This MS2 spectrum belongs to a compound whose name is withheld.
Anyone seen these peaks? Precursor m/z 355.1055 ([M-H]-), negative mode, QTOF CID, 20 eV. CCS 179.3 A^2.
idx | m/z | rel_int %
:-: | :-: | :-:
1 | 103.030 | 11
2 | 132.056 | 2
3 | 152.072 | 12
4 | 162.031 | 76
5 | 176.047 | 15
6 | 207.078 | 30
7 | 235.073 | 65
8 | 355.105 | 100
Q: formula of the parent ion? C17H15N4O5-. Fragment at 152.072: C8H10NO2-. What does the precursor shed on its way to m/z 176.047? C9H9NO3. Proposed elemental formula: C17H16N4O5. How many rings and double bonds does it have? 12. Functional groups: amide, methoxy, benzene ring, pyridine. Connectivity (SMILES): COc1cc(NC(=O)Cn2c(-c3ccccn3)noc2=O)cc(OC)c1.
